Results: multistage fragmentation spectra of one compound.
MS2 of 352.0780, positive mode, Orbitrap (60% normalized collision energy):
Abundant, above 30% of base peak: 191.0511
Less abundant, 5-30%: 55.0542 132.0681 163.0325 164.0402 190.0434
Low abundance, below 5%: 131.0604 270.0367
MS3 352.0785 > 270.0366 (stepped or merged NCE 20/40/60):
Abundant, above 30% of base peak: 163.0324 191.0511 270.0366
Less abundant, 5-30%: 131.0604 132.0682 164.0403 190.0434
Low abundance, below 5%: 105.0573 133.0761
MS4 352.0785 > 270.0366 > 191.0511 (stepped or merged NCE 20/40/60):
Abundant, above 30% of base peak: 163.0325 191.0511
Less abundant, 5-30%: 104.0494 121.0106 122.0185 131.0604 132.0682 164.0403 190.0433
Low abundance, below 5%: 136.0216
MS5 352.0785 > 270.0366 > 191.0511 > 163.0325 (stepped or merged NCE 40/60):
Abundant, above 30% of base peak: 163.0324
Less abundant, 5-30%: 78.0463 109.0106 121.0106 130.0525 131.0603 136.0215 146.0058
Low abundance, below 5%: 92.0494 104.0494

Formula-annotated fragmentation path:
C15H18N3O3S2+ -(C5H6O)-> C10H12N3O2S2+ -(CH3O2S)-> C9H9N3S+ -(CH2N)-> C8H7N2S+
adduct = [M+H]+
formula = C15H17N3O3S2
name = N-[4-(4-methanesulfonamidophenyl)-1,3-thiazol-2-yl]pent-4-enamide
smiles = C=CCCC(=O)Nc1nc(-c2ccc(NS(C)(=O)=O)cc2)cs1
